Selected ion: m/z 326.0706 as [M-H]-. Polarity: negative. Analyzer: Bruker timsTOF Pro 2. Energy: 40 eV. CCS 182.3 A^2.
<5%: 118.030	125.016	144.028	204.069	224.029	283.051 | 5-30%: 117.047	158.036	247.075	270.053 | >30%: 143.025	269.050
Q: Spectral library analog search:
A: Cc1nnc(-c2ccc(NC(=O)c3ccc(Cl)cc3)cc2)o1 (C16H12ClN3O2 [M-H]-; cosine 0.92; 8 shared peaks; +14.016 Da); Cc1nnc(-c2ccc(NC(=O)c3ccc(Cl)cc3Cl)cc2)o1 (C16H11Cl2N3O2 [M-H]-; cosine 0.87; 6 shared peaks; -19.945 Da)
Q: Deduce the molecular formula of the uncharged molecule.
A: C17H14ClN3O2
Q: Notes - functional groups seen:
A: amide; benzene ring; aryl chloride
Q: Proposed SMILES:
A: c1(NC(=O)c2cccc(Cl)c2C)ccc(-c2nnc(C)o2)cc1
